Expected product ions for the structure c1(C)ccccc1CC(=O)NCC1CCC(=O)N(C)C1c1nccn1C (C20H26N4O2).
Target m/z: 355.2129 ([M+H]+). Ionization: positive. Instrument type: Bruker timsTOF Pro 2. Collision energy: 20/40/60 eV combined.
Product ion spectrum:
m (5 to 30%): [96.0816 [C6H10N+], 124.0767 [C7H10NO+], 133.0771 [C8H9N2+], 163.0877 [C9H11N2O+], 194.1298 [C10H16N3O+], 206.1297 [C11H16N3O+], 324.1713 [C19H22N3O2+]]
s (over 30%): [355.2130 [C20H27N4O2+]]
